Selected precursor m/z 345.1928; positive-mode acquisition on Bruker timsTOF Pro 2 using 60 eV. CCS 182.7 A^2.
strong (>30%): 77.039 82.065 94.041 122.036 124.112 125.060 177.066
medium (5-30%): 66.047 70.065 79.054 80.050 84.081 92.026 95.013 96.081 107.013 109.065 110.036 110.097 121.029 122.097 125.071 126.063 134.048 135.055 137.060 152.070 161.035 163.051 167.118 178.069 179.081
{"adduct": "[M+H]+", "candidate_formulas": "C18H24N4O3 (+2.0 ppm), C14H29FO8 (+2.5 ppm), C13H30F2N4S2 (-7.2 ppm); 43 CHNOPSFCl formulas within 10 ppm", "formula": "C18H24N4O3", "fragments": "177.066 C9H9N2O2+; 125.060 C7H9O2+; 77.039 C6H5+", "diagnostic_ions": "77.039 = phenyl", "smiles": "COc1ccc(-c2noc(NC3CCN(C4CC4)CC3)n2)cc1OC"}
